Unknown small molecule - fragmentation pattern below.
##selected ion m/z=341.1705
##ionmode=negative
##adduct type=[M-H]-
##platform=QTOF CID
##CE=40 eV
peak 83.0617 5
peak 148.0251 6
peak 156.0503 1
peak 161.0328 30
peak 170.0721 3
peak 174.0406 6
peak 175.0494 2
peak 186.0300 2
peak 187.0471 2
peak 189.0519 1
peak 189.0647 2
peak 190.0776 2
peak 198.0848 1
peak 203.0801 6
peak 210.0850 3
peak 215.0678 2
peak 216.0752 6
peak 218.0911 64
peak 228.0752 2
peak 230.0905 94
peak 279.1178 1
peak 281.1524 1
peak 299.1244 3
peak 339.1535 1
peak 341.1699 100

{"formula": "C15H21F3N6", "smiles": "CC(C)n1ncnc1CN1CCCC(c2ncc(C(F)(F)F)[nH]2)C1"}
